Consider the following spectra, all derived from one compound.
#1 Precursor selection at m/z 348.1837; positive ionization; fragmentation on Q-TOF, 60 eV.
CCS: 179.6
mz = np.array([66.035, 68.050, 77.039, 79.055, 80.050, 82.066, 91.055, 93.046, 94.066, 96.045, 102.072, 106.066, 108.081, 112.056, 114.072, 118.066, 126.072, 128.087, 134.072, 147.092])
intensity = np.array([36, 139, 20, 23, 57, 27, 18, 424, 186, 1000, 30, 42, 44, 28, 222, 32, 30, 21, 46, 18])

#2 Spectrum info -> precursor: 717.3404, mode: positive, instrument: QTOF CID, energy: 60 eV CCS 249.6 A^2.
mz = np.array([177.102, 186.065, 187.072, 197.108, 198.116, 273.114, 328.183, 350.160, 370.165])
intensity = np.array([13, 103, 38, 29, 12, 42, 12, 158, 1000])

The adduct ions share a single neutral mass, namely 347.1764 from 348.1837 as [M+H]+, 347.1756 from 717.3404 as [2M+Na]+.
FORMULA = C17H22FN5O2
FRAGMENTS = from the [2M+Na]+ precursor, 370.165 C17H22FN5NaO2+
SMILES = Cc1cnc(C(=O)N(C)CC2CC(F)CN2Cc2cc(C)no2)cn1
